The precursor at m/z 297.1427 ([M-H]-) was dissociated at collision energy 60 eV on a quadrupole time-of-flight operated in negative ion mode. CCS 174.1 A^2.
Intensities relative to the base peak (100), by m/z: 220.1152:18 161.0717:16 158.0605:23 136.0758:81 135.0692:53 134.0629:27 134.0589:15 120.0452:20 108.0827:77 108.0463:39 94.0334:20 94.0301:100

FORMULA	C15H20F2N2O2
SMILES	CC(C)c1cc(C(=O)N2CCC(F)(F)C(C)C2)cc(O)n1
